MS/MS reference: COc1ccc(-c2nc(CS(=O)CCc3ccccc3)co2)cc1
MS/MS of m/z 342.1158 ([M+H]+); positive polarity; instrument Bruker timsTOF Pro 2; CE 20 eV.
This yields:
133.065 14
135.045 16
137.043 11 C8H9S+
160.076 18 C10H10NO+
188.071 100 C11H10NO2+
189.079 70 C11H11NO2+
238.053 2 C11H12NO3S+
342.117 4 C19H20NO3S+
